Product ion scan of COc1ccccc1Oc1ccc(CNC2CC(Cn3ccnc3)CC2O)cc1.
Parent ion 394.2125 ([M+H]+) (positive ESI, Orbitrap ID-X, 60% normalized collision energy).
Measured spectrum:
mass_to_charge <- c(213.0911, 170.0727, 198.0676, 185.0962, 69.0446, 142.0777, 91.0542, 95.0491, 169.0650, 141.0699, 79.0541)
rel <- c(100, 35, 32, 16, 16, 8, 6, 6, 3, 3, 2)
